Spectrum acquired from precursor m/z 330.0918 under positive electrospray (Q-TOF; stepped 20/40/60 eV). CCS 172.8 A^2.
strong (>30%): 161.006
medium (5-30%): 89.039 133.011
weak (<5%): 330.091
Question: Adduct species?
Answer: [M+H]+
Question: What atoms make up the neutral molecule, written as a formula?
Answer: C16H15N3O3S
Question: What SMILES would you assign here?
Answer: c1cccc2c(C(=O)N3CC(O)CC3c3nc(C)no3)csc12
